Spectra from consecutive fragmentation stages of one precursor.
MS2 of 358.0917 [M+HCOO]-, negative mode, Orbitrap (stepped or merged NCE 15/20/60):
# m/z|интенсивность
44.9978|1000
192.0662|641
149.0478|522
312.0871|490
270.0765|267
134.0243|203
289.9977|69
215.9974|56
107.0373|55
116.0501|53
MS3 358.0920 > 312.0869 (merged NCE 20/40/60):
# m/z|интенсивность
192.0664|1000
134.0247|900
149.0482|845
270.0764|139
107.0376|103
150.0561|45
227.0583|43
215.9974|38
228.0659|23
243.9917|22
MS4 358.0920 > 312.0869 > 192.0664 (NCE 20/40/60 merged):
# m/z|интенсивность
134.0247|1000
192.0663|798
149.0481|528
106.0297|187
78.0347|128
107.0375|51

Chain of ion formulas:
C18H16NO7- -(CH2O2)-> C17H14NO5- -(C7H4O2)-> C10H10NO3-
Write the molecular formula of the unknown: C17H15NO5. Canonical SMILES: CC(=O)Nc1ccc(OC2(C)OC(=O)c3ccccc3O2)cc1. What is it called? Parcetasal.
